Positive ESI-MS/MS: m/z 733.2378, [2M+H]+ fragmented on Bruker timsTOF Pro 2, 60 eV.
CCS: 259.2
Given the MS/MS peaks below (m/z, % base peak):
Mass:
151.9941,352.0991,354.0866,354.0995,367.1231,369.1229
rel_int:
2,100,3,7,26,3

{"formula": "C19H18N4O2S", "groups": "amide; benzene ring", "smiles": "CS(=O)c1ccc(C(=O)N2CCn3c(nnc3-c3ccccc3)C2)cc1", "name": "7-(4-methanesulfinylbenzoyl)-3-phenyl-5H,6H,7H,8H-[1,2,4]triazolo[4,3-a]pyrazine"}
